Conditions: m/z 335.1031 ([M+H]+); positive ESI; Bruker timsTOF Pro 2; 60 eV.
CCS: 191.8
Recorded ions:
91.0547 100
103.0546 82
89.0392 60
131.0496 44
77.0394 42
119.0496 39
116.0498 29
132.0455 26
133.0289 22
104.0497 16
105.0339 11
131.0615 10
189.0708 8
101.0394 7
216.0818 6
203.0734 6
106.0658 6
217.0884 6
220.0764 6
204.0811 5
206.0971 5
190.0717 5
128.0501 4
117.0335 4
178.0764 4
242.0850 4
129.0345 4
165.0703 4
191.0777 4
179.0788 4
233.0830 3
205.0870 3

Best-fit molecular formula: C19H14N2O4
Structure, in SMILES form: O=C1OC(C(=O)Nc2cccc(-c3cnco3)c2)Cc2ccccc21
